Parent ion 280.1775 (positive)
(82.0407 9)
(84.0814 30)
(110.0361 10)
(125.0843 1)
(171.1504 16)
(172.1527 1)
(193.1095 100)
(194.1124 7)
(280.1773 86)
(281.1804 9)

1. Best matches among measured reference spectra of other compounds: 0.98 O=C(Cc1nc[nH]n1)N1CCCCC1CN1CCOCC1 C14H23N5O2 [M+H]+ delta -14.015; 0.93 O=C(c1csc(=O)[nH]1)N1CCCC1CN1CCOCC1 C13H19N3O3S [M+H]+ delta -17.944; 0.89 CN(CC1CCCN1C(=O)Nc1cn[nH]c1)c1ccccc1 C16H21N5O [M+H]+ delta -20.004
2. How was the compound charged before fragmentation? [M+H]+
3. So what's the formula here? C13H21N5O2
4. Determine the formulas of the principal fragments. 193.1095 C9H13N4O+, 171.1504 C9H19N2O+, 110.0361 C4H4N3O+, 84.0814 C5H10N+, 82.0407 C3H4N3+
5. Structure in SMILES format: O=C(Cc1nc[nH]n1)N1CCCC1CN1CCOCC1
6. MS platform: Bruker timsTOF Pro 2
7. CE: stepped 20/40/60 eV
8. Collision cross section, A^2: 161.4
